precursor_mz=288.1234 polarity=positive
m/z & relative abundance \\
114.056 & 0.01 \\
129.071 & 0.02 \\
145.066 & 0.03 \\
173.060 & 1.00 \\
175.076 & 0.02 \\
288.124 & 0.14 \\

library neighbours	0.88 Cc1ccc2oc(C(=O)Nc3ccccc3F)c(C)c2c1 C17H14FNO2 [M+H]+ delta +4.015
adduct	[M+H]+
formula	C16H17NO4
smiles	C1=C(C(=O)N2CCC(C(=O)O)C2)COc2ccc(C)cc21
name	1-(6-methyl-2H-chromene-3-carbonyl)pyrrolidine-3-carboxylic acid
instrument	Bruker timsTOF Pro 2
collision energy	20 eV
ccs	168.6
